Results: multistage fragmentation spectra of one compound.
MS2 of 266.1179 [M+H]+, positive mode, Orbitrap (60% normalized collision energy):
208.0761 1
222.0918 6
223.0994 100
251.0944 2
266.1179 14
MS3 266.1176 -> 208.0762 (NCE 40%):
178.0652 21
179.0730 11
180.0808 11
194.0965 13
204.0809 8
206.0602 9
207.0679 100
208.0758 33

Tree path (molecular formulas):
C17H16NO2+ -(C3H6O)-> C14H10NO+
{"formula": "C17H15NO2", "class": "Organoheterocyclic compounds > Quinolines and derivatives > Phenylquinolines", "smiles": "COc1ccc2c(-c3ccc(O)c(C)c3)ccnc2c1"}
